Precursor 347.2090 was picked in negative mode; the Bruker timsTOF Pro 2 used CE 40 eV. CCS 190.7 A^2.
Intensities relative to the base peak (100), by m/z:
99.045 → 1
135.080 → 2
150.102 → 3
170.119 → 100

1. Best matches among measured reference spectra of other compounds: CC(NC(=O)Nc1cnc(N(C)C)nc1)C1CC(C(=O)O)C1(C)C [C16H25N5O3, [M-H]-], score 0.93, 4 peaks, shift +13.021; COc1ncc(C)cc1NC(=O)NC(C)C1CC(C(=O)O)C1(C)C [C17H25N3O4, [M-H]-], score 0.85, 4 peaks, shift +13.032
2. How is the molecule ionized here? [M-H]-
3. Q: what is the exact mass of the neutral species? 348.2161
4. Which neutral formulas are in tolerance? C18H28N4O3 (+0.4 ppm), C16H30F2N4S (+1.0 ppm), C16H33N2O4P (-4.4 ppm); 20 CHNOPSFCl formulas within 10 ppm
5. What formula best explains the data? C18H28N4O3
6. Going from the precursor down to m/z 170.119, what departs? C9H11N3O
7. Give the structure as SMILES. Cc1ccc(NC(=O)NC(C)C2CC(C(=O)O)C2(C)C)c(N(C)C)n1
